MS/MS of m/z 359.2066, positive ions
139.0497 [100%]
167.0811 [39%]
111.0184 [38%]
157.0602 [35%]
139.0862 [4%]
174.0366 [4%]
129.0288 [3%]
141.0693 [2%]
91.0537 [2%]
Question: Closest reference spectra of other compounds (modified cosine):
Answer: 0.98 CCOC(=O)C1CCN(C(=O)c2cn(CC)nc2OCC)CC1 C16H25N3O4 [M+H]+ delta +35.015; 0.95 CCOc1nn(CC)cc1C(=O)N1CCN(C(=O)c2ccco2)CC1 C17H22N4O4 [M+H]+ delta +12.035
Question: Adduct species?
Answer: [M+H]+
Question: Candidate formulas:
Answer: C14H27ClN8O (-0.9 ppm), C16H32F2O4S (+1.1 ppm), C11H30N6O5S (-1.4 ppm), C19H26N4O3 (-3.3 ppm), C10H28FN8O3P (-3.6 ppm); 25 CHNOPSFCl formulas within 5 ppm
Question: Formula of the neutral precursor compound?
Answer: C19H26N4O3
Question: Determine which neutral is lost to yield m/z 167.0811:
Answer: C11H16N2O
Question: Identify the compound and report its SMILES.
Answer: CCOc1nn(CC)cc1C(=O)N1CCN(c2ccccc2OC)CC1
Question: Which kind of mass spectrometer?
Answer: Orbitrap ID-X
Question: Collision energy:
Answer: 60% (normalized)
